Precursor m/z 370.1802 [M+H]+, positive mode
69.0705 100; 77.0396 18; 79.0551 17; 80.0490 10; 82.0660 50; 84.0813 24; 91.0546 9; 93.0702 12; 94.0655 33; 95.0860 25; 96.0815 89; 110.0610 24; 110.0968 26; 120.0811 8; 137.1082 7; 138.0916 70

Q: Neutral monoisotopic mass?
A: 369.1722
Q: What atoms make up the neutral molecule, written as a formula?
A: C17H27N3O4S
Q: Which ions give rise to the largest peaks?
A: 138.0916 C8H12NO+, 110.0968 C7H12N+, 96.0815 C6H10N+, 95.0860 C7H11+, 94.0655 C6H8N+, 84.0813 C5H10N+, 82.0660 C5H8N+, 69.0705 C5H9+
Q: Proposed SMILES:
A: O=C1CCC(NS(=O)(=O)C2CN(C(=O)C3CCCC3)C2)C2(CCC2)N1
Q: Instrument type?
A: Bruker timsTOF Pro 2
Q: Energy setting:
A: 60 eV
Q: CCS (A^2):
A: 180.8
